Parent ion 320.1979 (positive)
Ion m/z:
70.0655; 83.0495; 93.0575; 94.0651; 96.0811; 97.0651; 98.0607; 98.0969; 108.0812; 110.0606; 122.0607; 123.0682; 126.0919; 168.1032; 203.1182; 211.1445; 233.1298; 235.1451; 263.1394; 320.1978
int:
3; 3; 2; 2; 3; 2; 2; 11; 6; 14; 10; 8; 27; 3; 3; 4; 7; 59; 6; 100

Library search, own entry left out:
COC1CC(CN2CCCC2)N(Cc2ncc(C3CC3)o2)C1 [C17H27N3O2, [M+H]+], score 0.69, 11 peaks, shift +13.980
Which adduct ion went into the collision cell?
[M+H]+
Which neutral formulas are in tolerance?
C16H30ClNO3 (-2.5 ppm), C17H25N3O3 (+3.2 ppm), C17H25F4N (-5.3 ppm), C12H23F2N7O (-8.1 ppm); 17 CHNOPSFCl formulas within 10 ppm
Best-fit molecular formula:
C17H25N3O3
Peak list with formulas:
235.1451 C13H19N2O2+, 126.0919 C7H12NO+, 110.0606 C6H8NO+
Structure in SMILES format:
COc1ccnc(CN2CCC(C(O)C(=O)NC3CC3)CC2)c1
MS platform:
Bruker timsTOF Pro 2
Energy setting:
20/40/60 eV combined
Collision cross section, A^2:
179.5
